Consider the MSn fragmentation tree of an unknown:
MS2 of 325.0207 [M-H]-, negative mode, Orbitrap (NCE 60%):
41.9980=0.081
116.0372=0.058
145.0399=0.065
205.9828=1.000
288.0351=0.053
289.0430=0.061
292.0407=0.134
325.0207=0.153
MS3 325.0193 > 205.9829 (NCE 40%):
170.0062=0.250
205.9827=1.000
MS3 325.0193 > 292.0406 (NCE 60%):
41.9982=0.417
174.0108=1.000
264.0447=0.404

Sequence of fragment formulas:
C17H10ClN2OS- -(HS)-> C17H9ClN2O-
1. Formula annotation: C17H11ClN2OS
2. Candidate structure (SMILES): c1cc2scc(Cc3nc(=O)c4ccccc4[nH]3)c2cc1Cl
